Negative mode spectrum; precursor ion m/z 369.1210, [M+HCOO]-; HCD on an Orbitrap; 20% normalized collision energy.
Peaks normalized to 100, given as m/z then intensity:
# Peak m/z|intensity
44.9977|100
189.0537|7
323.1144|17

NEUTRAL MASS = 324.1222
PRECURSOR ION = C18H17N4O5-
FRAGMENTS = 323.1144 C17H15N4O3-; 189.0537 C9H7N3O2-
NEUTRAL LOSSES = CH2O2 (formic acid from the adduct) to 323.1144
FORMULA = C17H16N4O3
RDBE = 12
GROUPS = amide; benzene ring; furan; pyrazole
SMILES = Cn1cc(C(=O)NCc2ccc(C(N)=O)cc2)c(-c2ccoc2)n1
